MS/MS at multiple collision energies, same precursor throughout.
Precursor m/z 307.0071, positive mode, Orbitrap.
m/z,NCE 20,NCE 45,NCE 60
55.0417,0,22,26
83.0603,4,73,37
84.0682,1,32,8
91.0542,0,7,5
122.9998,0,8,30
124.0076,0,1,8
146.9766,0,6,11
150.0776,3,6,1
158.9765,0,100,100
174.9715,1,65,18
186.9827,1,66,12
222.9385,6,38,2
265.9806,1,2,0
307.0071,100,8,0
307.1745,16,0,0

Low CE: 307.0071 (C11H13Cl2N2O2S+) most intense. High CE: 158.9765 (C7H5Cl2+) most intense.
ADDUCT	[M+H]+
FRAGMENTS	222.9385 C7H5Cl2O2S+; 158.9765 C7H5Cl2+; 122.9998 C7H4Cl+; 84.0682 C4H8N2+; 83.0603 C4H7N2+; 55.0417 C3H5N+
FORMULA	C11H12Cl2N2O2S
SMILES	S(=O)(=O)(c1cc(C)c(Cl)cc1Cl)N1CCN=C1C
